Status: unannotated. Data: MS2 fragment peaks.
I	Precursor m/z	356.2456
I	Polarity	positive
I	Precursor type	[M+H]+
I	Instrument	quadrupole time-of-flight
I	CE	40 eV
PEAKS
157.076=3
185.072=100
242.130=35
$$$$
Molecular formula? C20H29N5O. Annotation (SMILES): CCN1CCN(CCCNC(=O)c2ccc(-n3cc(C)cn3)cc2)CC1.
